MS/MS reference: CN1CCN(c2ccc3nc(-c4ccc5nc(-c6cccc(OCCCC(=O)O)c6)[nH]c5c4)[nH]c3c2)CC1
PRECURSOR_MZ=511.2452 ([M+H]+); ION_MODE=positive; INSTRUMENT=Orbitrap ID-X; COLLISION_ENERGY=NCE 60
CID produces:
396.207:999 424.202:298 70.065:298 511.247:294 58.065:275 425.210:250 339.149:250 72.081:192 454.189:187 368.152:183 367.143:145 337.132:144 133.076:129 106.065:108 131.060:93
